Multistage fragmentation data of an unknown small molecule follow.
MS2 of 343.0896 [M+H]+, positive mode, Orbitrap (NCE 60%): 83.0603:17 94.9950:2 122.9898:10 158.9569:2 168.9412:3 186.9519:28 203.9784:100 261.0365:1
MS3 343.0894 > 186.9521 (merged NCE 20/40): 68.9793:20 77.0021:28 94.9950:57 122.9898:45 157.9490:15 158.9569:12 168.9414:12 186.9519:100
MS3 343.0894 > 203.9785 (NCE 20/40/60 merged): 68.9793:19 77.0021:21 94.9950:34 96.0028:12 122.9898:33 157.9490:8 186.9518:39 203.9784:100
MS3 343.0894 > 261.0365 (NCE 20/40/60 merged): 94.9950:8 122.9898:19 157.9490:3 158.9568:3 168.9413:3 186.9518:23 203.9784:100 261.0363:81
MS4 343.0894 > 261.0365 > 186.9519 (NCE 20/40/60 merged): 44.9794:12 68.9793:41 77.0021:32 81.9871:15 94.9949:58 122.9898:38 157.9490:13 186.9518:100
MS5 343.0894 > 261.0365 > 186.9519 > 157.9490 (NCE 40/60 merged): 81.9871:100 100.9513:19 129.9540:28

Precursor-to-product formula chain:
C13H19N4O3S2+ -(C7H16N4)-> C6H3O3S2+
C13H19N4O3S2+ -(C7H13N3)-> C6H6NO3S2+
C13H19N4O3S2+ -(C4H6N2)-> C9H13N2O3S2+ -(C3H10N2)-> C6H3O3S2+ -(CHO)-> C5H2O2S2+
1. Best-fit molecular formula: C13H18N4O3S2
2. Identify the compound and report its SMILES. Cc1cc(S(N)(=O)=O)sc1C(=O)NCCCn1ccnc1C
